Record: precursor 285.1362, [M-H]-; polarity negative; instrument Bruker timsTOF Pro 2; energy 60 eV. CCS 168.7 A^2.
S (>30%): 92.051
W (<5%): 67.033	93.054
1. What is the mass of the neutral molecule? 286.1430
2. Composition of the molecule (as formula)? C15H18N4O2
3. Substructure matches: amide; benzene ring; pyrazole
4. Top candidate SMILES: CC(C(=O)NCCC(=O)Nc1ccccc1)n1cccn1
